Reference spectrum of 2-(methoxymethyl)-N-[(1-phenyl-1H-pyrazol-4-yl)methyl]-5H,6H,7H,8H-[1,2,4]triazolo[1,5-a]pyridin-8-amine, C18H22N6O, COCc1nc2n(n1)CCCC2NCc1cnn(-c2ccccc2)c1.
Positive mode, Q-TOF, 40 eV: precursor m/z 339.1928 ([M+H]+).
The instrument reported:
mass/charge,rel. int.,Ion
77.038,2,C6H5+
104.050,3,
117.057,3,
128.050,10,C9H6N+
130.066,9,
142.053,2,C9H6N2+
156.068,3,C10H8N2+
157.077,100,C10H9N2+
Collision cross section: 183.1
